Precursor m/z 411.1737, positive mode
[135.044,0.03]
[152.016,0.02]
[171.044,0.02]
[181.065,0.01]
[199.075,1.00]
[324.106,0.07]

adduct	[M+H]+
formula	C23H26N2O3S
smiles	CCOc1ccc2ccccc2c1C(=O)NCC(c1cccs1)N1CCOCC1
instrument	Orbitrap ID-X
collision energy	30% (normalized)
